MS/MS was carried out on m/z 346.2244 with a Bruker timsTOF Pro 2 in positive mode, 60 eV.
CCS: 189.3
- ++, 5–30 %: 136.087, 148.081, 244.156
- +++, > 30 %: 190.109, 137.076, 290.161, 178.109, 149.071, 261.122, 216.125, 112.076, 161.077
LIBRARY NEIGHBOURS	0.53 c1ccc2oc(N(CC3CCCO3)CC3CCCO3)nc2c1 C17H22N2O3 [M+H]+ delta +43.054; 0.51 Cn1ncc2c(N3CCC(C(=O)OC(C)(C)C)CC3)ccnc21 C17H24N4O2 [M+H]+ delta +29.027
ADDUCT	[M+H]+
CANDIDATE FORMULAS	C13H30F3N5S (-0.8 ppm), C18H27N5O2 (+1.9 ppm), C13H28ClN9 (+4.4 ppm); 19 CHNOPSFCl formulas within 10 ppm
FORMULA	C18H27N5O2
FRAGMENTS	290.161 C14H20N5O2+; 190.109 C9H12N5+; 178.109 C8H12N5+
SMILES	CCCc1cc(N2CCC(C(=O)OC(C)(C)C)CC2)n2ncnc2n1
